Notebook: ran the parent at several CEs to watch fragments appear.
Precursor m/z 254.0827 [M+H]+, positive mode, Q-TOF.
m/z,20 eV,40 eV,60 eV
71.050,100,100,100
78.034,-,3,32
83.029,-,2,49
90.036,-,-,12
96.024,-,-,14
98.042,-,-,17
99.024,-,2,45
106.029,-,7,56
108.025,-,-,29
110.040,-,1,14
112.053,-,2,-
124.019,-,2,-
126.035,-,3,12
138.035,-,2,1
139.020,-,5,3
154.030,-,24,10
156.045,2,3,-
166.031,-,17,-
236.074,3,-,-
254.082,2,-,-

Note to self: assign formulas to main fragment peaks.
166.031 C8H5FNO2+; 154.030 C7H5FNO2+; 126.035 C6H5FNO+; 110.040 C6H5FN+; 108.025 C6H3FN+; 106.029 C6H4NO+; 78.034 C5H4N+; 71.050 C4H7O+
Assigned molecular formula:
C12H12FNO4
Identify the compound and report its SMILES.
O=C(O)c1ccc(F)c(NC(=O)C2CCCO2)c1
Name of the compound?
4-fluoro-3-[(2S)-oxolane-2-amido]benzoic acid
